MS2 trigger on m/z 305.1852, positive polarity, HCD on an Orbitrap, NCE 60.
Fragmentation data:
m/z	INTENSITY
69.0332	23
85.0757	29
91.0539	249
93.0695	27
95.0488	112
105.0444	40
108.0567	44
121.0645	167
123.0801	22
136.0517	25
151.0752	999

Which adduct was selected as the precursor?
[M+H]+
What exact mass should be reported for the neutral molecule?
304.1787
Write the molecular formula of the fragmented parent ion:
C17H25N2O3+
Fragmentation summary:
151.0752 C9H11O2+, 121.0645 C8H9O+, 108.0567 C7H8O+, 105.0444 C6H5N2+, 95.0488 C6H7O+, 91.0539 C7H7+
What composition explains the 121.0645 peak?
C8H9O+
What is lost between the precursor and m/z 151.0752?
C8H14N2O
Diagnostic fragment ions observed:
91.0539 = benzyl/tropylium
Which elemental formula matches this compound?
C17H24N2O3
Degree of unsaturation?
7
Functional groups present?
amide; methoxy; tertiary amine; benzene ring; piperazine
Suggested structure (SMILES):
COc1cc(CN2CCN(C(=O)C3CC3)CC2)cc(OC)c1
